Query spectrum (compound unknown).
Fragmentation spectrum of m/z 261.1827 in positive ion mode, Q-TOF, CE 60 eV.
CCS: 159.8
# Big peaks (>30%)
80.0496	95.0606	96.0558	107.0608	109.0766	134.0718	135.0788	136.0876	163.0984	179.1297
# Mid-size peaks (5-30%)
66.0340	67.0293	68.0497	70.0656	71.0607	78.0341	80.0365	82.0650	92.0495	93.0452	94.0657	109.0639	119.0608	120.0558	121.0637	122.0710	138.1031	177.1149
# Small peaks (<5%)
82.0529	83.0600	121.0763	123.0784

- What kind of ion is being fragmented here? [M+H]+
- Molecular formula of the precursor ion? C13H21N6+
- Fragment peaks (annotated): 179.1297 C9H15N4+; 163.0984 C8H11N4+; 136.0876 C7H10N3+; 134.0718 C7H8N3+; 109.0766 C6H9N2+; 107.0608 C6H7N2+; 95.0606 C5H7N2+; 80.0496 C5H6N+
- Write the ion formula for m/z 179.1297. C9H15N4+
- From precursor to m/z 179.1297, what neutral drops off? C4H6N2
- Elemental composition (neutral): C13H20N6
- Degrees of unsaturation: 7
- What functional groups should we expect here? aniline nitrogen, pyrazole, pyrimidine
- Structure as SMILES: Cc1cnn(CCNc2nc(C)cc(N(C)C)n2)c1
